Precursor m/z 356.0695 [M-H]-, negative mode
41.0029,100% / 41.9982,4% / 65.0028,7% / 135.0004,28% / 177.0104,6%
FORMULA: C19H16ClNO4
FRAGMENTS: 177.0104 C10H6ClO-; 65.0028 C4HO-; 41.9982 CNO-
CLASS: Benzenoids > Benzene and substituted derivatives > Anilides
GROUPS: amide, methoxy, benzene ring, furan, aryl chloride
NAME: 2-Furancarboxamide, 5-(4-chlorophenyl)-N-(3,5-dimethoxyphenyl)-
SMILES: COc1cc(NC(=O)c2ccc(-c3ccc(Cl)cc3)o2)cc(OC)c1
INSTRUMENT: Orbitrap ID-X
COLLISION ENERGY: NCE 60
